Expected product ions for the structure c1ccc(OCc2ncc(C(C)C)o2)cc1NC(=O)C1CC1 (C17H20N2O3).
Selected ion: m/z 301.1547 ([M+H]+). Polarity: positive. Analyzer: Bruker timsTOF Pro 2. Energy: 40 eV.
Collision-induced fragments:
- Big peaks [30-100%]: 82.065 [C5H8N+],96.081 [C6H10N+],124.076 [C7H10NO+]
- Mid-size peaks [5-30%]: 68.050 [C4H6N+],77.039 [C6H5+],79.055 [C6H7+],80.050 [C5H6N+],81.058 [C5H7N+],94.065 [C6H8N+],110.060 [C6H8NO+],122.061 [C7H8NO+]
- Small peaks [0-5%]: 97.065
CCS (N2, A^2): 172.2
